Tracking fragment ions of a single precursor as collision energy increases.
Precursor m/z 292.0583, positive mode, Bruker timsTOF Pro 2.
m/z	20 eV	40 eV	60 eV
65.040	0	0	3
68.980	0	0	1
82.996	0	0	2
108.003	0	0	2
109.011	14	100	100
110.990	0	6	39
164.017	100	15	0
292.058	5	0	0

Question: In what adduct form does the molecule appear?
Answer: [M+H]+
Question: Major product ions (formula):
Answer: 164.017 C8H6NOS+
Question: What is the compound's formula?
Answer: C13H13N3OS2
Question: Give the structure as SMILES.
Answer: CCn1ccnc1SCc1ncc(-c2cccs2)o1
